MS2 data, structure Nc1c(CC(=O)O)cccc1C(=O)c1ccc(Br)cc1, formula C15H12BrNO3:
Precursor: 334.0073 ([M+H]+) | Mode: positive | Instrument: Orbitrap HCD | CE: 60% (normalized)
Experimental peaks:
Tall (over 30%): 104.0495 [C7H6N+]; 132.0444 [C8H6NO+]; 150.0550 [C8H8NO2+]; 180.0810 [C13H10N+]; 208.0760 [C14H10NO+]; 209.0837 [C14H11NO+]; 288.0021 [C14H11BrNO+]. Medium (5 to 30%): 95.0491; 160.0394 [C9H6NO2+]; 172.9599; 181.0888 [C13H11N+]; 182.9441 [C7H4BrO+].
